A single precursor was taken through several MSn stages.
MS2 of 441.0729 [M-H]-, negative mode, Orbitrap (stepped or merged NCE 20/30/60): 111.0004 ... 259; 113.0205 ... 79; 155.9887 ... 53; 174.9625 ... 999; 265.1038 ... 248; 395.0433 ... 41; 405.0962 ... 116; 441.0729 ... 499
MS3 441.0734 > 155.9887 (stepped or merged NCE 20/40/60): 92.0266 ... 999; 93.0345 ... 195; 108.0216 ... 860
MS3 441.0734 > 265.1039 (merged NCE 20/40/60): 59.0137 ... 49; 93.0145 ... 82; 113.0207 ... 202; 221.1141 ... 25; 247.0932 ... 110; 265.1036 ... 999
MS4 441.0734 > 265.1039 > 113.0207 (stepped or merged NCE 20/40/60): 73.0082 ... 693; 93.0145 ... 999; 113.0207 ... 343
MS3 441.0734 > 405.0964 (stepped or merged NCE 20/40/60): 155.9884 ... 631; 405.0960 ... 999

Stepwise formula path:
C21H20ClF2O4S- -(ClH)-> C21H19F2O4S-
- What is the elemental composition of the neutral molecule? C21H21ClF2O4S
- Enter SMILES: O=C(O)CCC1CCC(c2cc(F)ccc2F)(S(=O)(=O)c2ccc(Cl)cc2)CC1
